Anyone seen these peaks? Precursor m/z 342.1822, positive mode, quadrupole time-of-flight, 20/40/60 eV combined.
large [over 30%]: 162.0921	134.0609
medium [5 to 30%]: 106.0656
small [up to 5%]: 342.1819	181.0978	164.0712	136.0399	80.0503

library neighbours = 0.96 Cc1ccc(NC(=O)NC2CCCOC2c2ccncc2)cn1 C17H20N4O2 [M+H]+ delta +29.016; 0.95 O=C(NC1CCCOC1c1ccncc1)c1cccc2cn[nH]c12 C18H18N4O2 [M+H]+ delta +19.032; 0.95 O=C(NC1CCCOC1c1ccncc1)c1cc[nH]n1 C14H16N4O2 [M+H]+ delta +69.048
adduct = [M+H]+
formula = C19H23N3O3
fragments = 164.0712 C9H10NO2+, 162.0921 C10H12NO+, 136.0399 C7H6NO2+, 134.0609 C8H8NO+, 106.0656 C7H8N+
smiles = CCOc1nc(C)ccc1C(=O)NC1CCCOC1c1ccncc1
